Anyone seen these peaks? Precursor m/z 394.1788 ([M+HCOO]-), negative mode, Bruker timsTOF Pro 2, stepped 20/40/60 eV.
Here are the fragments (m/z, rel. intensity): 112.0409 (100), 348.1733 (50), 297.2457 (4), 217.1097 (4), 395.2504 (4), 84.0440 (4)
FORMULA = C18H24FN3O3
PRECURSOR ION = C19H25FN3O5-
FRAGMENTS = 348.1733 C18H23FN3O3-; 112.0409 C5H6NO2-; 84.0440 C4H6NO-
SMILES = CCOc1ccc(CN2CC(N3CC(C(=O)NC)CC3=O)C2)cc1F
NAME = 1-{1-[(4-ethoxy-3-fluorophenyl)methyl]azetidin-3-yl}-N-methyl-5-oxopyrrolidine-3-carboxamide
